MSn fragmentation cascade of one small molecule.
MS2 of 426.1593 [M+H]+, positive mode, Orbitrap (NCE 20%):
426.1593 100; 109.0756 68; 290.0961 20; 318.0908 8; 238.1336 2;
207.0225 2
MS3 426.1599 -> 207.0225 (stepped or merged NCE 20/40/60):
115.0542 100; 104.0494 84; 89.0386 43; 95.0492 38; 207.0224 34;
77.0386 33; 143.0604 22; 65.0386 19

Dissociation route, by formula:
C21H24N5O3S+ -(C12H17N3O)-> C9H7N2O2S+
Formula	C21H23N5O3S
Smiles	Cc1ccc(NC(=O)C2CCCN(S(=O)(=O)c3cnn(-c4ccccc4)c3)C2)nc1
